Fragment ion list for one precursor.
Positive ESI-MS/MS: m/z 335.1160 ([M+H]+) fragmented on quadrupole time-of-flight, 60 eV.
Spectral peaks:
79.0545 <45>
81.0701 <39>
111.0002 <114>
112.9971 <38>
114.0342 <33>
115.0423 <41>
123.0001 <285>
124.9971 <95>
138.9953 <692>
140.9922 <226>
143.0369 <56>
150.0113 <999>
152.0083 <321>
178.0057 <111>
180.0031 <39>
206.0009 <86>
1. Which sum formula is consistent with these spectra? C17H19ClN2O3
2. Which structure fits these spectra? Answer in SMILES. COC1CCCC1CNC(=O)c1ncoc1-c1ccccc1Cl
